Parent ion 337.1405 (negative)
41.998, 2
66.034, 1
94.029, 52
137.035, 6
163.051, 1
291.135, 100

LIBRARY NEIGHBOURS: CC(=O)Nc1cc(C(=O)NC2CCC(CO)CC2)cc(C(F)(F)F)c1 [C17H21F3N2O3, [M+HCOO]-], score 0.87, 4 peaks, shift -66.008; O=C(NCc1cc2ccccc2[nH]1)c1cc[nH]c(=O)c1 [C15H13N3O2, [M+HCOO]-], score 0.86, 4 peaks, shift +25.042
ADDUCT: [M+HCOO]-
NEUTRAL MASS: 292.1423
FORMULA: C15H20N2O4
FRAGMENTS: 291.135 C15H19N2O4-; 137.035 C6H5N2O2-; 94.029 C5H4NO-
NEUTRAL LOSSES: CH2O2 (formic acid from the adduct) to 291.135
RDBE: 7
SMILES: O=C(NC1CCOC2(CCOCC2)C1)c1cncc(O)c1
INSTRUMENT: Orbitrap ID-X
COLLISION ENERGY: merged NCE 15/20/60
